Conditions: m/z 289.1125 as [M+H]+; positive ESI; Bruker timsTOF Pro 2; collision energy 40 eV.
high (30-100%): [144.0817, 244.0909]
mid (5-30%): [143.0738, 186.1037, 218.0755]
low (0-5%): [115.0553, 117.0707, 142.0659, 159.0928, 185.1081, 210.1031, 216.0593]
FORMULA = C14H16N4OS
SMILES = CC(Sc1n[nH]c(-c2ccc3c(c2)CCC3)n1)C(N)=O
